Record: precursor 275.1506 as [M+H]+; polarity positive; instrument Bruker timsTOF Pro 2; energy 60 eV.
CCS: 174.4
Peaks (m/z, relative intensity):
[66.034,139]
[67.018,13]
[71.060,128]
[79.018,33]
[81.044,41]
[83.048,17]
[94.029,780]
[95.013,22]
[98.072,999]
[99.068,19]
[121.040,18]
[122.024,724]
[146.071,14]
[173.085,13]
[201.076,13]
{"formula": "C14H18N4O2", "groups": "amide; pyridine; imidazole", "smiles": "Cc1cnc(NC(=O)c2ccc(OC(C)(C)C)nc2)[nH]1"}
